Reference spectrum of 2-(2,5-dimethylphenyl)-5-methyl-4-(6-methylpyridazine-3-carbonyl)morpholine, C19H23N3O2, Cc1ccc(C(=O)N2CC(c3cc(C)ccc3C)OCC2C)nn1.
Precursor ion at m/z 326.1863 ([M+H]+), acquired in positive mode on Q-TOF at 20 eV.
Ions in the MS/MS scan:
      m/z     Abund       Ion
  119.086         9    C9H11+
  120.056         6   C6H6N3+
  149.059         7
  178.099        94 C9H12N3O+
  188.144        31  C13H18N+
  207.101        53 C10H13N3O2+
  213.139        12
  241.134         3
  268.145        10 C16H18N3O+
  269.140         3
  308.177         7 C19H22N3O+
  326.187       100 C19H24N3O2+
